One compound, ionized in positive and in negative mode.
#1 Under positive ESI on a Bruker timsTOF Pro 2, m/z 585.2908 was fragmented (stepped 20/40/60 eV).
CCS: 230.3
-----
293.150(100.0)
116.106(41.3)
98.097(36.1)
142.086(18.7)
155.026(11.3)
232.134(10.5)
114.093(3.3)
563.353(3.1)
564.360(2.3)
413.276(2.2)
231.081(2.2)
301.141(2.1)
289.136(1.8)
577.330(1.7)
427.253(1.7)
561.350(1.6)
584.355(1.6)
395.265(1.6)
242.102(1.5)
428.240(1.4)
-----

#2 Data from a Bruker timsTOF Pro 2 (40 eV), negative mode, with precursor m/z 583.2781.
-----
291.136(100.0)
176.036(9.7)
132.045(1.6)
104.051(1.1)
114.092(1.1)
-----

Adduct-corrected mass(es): 292.1418 from 585.2908 as [2M+H]+, 292.1427 from 583.2781 as [2M-H]-.
- Proposed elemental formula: C15H20N2O4
- Assign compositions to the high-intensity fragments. from the [2M+H]+ precursor, 293.150 C15H21N2O4+; 232.134 C14H18NO2+; 142.086 C7H12NO2+; 116.106 C6H14NO+; 98.097 C6H12N+
- Connectivity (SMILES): CC1C(O)CCCN1C(=O)NCc1cccc(C(=O)O)c1
- Compound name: rac-3-({[(2R,3R)-3-hydroxy-2-methylpiperidine-1-carbonyl]amino}methyl)benzoic acid
